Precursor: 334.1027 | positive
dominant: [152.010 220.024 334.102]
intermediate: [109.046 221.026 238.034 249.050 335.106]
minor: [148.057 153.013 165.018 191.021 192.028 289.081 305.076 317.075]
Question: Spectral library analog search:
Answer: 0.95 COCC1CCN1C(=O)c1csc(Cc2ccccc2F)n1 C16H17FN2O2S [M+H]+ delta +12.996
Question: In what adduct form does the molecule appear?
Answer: [M+H]+
Question: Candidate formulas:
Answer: C16H16FN3O2S (+2.1 ppm), C10H19Cl2F2N5O (+5.9 ppm), C18H14F3NO2 (-6.7 ppm), C9H16F4N5O2P (-7.1 ppm), C10H17Cl2N9 (-8.9 ppm); 71 CHNOPSFCl formulas within 10 ppm
Question: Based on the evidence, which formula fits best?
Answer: C16H16FN3O2S
Question: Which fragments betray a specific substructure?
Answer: 109.046 = fluorobenzyl
Question: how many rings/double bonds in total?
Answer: 10
Question: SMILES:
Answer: C1(C)(C(N)=O)CN(C(=O)c2csc(Cc3cccc(F)c3)n2)C1
Question: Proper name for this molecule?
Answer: 1-{2-[(3-fluorophenyl)methyl]-1,3-thiazole-4-carbonyl}-3-methylazetidine-3-carboxamide
Question: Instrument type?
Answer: Bruker timsTOF Pro 2
Question: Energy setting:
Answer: 20/40/60 eV combined
Question: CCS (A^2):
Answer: 178.8
